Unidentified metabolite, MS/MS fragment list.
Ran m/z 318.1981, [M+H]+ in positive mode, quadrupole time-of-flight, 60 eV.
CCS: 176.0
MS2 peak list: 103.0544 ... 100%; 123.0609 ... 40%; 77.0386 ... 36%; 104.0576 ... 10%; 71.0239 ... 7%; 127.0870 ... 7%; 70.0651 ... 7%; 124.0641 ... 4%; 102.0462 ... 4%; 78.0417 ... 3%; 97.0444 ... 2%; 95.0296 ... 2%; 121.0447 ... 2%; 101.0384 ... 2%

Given [M+H]+, one obtains M = 318.1981 - 1.0073 = 317.1908 Da.
Mass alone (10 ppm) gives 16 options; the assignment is C18H24FN3O, error +1.5 ppm, RDBE 8.
Annotated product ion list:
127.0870 C6H11N2O+, loss of C12H14FN
123.0609 C8H8F+, loss of C10H17N3O
103.0544 C8H7+, loss of C10H18FN3O
77.0386 C6H5+, loss of C12H20FN3O; phenyl
71.0239 C2H3N2O+, loss of C16H22FN
Identification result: N-[(5-tert-butyl-1,3,4-oxadiazol-2-yl)methyl]-N-[1-(2-fluorophenyl)ethyl]cyclopropanamine (C18H24FN3O) with SMILES CC(c1ccccc1F)N(Cc1nnc(C(C)(C)C)o1)C1CC1.
